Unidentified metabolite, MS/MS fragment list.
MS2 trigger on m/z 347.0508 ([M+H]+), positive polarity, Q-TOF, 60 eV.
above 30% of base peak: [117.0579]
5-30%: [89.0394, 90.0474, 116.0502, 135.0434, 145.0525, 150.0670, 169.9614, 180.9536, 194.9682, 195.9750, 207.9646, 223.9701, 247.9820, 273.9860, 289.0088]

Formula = C15H15BrN4O
Smiles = CCc1ncc(NC(=O)c2cc(Br)cnc2C2CC2)cn1
